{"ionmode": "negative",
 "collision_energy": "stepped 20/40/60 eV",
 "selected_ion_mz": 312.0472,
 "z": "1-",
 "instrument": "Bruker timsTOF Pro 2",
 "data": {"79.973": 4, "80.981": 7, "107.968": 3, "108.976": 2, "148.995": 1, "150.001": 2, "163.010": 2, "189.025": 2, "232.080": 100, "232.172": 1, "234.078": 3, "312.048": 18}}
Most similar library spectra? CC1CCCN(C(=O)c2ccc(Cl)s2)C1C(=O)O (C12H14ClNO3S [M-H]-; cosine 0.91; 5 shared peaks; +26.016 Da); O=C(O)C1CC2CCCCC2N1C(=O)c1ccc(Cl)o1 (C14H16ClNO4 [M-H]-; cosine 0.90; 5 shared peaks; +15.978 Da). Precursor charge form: [M-H]-. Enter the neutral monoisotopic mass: 313.0539. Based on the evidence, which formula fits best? C14H16ClNO3S. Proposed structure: O=C(O)C1CC2CCCCC2N1C(=O)c1ccc(Cl)s1.
